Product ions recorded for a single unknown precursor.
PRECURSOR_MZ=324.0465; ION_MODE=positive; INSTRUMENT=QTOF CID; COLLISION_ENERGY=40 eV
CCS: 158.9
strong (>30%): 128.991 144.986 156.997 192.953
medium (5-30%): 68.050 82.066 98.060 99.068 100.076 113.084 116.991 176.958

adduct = [M+H]+
neutral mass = 323.0394
precursor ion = C12H16ClFNO4S+
formula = C12H15ClFNO4S
rdbe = 5
groups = alcohol, methoxy, sulfonamide, benzene ring, pyrrolidine, aryl fluoride, aryl chloride
name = [(2S,4R)-1-(2-chloro-4-fluorobenzenesulfonyl)-4-methoxypyrrolidin-2-yl]methanol
smiles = COC1CC(CO)N(S(=O)(=O)c2ccc(F)cc2Cl)C1
